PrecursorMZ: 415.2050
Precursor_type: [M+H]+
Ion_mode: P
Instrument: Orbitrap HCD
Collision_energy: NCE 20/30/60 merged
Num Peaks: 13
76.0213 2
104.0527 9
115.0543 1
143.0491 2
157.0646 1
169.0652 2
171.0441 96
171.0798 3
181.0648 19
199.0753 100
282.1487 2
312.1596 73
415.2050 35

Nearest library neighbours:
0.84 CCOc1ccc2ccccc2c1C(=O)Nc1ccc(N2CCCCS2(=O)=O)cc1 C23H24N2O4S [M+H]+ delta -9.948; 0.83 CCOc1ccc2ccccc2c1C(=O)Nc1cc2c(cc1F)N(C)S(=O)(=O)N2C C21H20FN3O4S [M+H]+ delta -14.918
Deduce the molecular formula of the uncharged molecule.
C23H30N2O3S
Which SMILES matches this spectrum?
c1(C(=O)NCC2(N3CCSCC3)CCOCC2)c(OCC)ccc2ccccc12
